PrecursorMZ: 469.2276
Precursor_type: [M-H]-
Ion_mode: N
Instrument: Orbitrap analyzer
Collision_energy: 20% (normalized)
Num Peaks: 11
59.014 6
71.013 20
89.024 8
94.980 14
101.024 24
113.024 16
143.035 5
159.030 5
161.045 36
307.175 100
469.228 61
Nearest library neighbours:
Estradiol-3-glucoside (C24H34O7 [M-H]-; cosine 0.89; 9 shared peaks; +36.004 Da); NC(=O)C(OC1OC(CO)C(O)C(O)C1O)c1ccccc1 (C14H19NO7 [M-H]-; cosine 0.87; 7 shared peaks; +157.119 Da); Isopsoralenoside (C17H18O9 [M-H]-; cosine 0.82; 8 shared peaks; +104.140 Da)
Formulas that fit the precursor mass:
C25H31F5N2O (-1.7 ppm), C18H37ClFN6O3P (+2.4 ppm), C20H38O12 (-3.1 ppm), C20H29F3N8O2 (-3.6 ppm), C17H32F6N4O4 (+4.5 ppm); 84 CHNOPSFCl formulas within 5 ppm
What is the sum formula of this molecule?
C20H38O12
Losses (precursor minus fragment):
C6H10O5 (an anhydrohexose) to 307.175
Characteristic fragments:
113.024 = hexuronic-acid or hexose ring fragment; 59.014 = acetate or sugar cross-ring ion
Sum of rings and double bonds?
2
Give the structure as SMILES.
CC(C)CCC(O)CCOC1OC(CO)C(O)C(O)C1OC1OC(CO)C(O)C(O)C1O
